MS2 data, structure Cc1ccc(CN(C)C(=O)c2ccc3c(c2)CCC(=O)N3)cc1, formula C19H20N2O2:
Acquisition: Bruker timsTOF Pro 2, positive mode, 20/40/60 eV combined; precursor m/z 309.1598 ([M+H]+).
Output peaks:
mz = np.array([77.039, 79.055, 103.055, 105.070, 174.055, 205.098, 309.161])
h = np.array([9, 8, 8, 100, 13, 3, 30])
ann = ["C6H5+", "C6H7+", "C8H7+", "C8H9+", "C10H8NO2+", "C11H13N2O2+", "C19H21N2O2+"]
Ion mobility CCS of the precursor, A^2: 178.8
